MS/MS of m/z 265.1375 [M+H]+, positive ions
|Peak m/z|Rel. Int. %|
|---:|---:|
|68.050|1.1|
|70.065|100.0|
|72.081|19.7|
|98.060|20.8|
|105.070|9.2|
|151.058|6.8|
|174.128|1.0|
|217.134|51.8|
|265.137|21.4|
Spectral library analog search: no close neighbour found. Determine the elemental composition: C14H20N2OS. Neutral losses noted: CH4S (methanethiol) to 217.134. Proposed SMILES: CSCc1cccc(CNC(=O)N2CCCC2)c1. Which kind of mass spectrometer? Bruker timsTOF Pro 2. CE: 20 eV. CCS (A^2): 163.8.
